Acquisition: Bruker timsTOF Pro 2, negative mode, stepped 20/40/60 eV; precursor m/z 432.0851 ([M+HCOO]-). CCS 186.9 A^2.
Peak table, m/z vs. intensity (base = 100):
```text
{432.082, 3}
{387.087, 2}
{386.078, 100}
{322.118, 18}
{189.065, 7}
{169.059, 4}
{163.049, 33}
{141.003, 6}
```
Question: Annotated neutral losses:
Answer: CH2O2 (formic acid from the adduct) to 386.078
Question: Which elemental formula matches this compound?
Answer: C16H16F3N3O3S
Question: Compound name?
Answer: 4-[1-ethyl-5-(trifluoromethyl)-1H-pyrazole-4-carbonyl]-2,3,4,5-tetrahydro-1lambda6,4-benzothiazepine-1,1-dione
Question: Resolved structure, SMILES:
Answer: CCn1ncc(C(=O)N2CCS(=O)(=O)c3ccccc3C2)c1C(F)(F)F
